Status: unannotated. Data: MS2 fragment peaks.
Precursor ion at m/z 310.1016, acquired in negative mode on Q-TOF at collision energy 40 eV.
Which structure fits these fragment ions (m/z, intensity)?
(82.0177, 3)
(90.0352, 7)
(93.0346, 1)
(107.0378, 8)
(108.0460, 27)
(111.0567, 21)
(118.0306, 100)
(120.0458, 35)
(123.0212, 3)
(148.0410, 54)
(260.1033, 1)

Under [M-H]-, neutral M equals 310.1016 + 1.0073 = 311.1089 Da.
10 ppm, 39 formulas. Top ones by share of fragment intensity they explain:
C11H16F3N3O4 -1.3 ppm, 100%
C14H15F2N3O3 +2.3 ppm, 100%
C13H17N3O6 -9.2 ppm, 100%
Explained-intensity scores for C14H15F2N3O3 and C13H17N3O6 are indistinguishable; the molecular formula is C14H15F2N3O3 (+2.3 ppm, RDBE 8).
Here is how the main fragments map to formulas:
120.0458 C7H6NO-, loss of C7H8F2N2O2
111.0567 C5H7N2O-, loss of C9H7F2NO2
108.0460 C6H6NO-, loss of C8H8F2N2O2
107.0378 C6H5NO-, loss of C8H9F2N2O2
90.0352 C6H4N-, loss of C8H10F2N2O3
Substructures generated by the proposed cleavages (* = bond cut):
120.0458 *C(=O)Nc1ccccc1*
111.0567 *Oc1cnn(CC)c1
108.0460 *Nc1ccccc1O*
107.0378 *Nc1ccccc1O*
Top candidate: N-[2-(difluoromethoxy)phenyl]-2-[(1-ethyl-1H-pyrazol-4-yl)oxy]acetamide, C14H15F2N3O3, SMILES CCn1cc(OCC(=O)Nc2ccccc2OC(F)F)cn1
